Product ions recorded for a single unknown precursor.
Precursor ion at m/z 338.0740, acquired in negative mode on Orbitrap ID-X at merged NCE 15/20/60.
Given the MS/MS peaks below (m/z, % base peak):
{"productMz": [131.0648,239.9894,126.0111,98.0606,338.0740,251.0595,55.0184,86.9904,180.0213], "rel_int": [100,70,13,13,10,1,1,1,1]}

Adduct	[M-H]-
Formula	C15H18ClN3O2S
Smiles	CCN=C1SC(C(=O)Nc2ccc(Cl)cc2)CC(=O)N1CC
